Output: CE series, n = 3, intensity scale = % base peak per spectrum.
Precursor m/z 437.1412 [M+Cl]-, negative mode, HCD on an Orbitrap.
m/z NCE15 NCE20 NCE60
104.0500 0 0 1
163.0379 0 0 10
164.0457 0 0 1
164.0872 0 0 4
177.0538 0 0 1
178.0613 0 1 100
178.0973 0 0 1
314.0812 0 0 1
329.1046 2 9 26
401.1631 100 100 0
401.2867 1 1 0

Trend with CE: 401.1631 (C20H22FN4O4-) dominant early, 178.0613 (C8H8N3O2-) dominant late.
What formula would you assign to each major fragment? 401.1631 C20H22FN4O4-; 178.0613 C8H8N3O2-. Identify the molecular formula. C20H23FN4O4. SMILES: O=c1c2cc(C(=O)Nc3ccc(C)c(F)c3)n(CCCOC)c2n(C)c(=O)n1C.
